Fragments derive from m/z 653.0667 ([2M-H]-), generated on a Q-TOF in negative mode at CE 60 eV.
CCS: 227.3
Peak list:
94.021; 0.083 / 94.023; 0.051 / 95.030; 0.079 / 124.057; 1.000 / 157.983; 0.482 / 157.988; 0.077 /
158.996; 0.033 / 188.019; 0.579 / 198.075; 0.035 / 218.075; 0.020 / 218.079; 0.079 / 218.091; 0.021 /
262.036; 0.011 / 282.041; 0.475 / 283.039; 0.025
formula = C14H11F2NO4S
fragments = 188.019 C7H7FNO2S-, 124.057 C7H7FN-, 95.030 C6H4F-
smiles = CN(c1ccc(F)cc1)S(=O)(=O)c1ccc(F)c(C(=O)O)c1
